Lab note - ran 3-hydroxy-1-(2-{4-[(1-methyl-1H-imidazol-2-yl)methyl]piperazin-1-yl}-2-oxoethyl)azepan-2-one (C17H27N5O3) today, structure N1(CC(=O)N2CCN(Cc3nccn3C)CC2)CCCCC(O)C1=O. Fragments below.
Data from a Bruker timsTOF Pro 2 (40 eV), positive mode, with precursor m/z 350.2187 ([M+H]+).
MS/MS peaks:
70.0658; 2 / 85.0654; 3 / 95.0609; 100 / 99.0923; 15 / 114.0918; 45 / 142.0865; 46 / 170.0814; 28 / 181.1446; 14
